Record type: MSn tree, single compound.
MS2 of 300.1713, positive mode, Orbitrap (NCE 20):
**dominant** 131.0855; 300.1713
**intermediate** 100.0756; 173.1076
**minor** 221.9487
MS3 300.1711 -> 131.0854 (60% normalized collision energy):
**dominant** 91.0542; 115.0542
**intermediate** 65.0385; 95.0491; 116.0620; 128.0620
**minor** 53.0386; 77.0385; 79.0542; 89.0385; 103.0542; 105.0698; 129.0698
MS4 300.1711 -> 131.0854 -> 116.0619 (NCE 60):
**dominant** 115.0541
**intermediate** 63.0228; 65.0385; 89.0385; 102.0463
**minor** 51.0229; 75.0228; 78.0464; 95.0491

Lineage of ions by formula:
C17H22N3O2+ -(C7H11N3O2)-> C10H11+ -(CH3)-> C9H8+
adduct: [M+H]+
formula: C17H21N3O2
smiles: CN1CCOC(c2nc(Cc3ccc4c(c3)CCC4)no2)C1
